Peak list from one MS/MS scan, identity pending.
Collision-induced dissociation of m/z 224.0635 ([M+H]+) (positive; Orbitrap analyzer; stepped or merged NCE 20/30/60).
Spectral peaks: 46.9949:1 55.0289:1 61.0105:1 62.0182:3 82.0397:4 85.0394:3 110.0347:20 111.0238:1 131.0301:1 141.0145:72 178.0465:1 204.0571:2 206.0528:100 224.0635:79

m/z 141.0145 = C7H3F2O+. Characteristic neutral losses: H2O (water) to 206.0528. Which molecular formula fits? C10H7F2N3O. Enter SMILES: O=C(Nc1ccn[nH]1)c1c(F)cccc1F. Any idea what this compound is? CRAC intermediate 1.
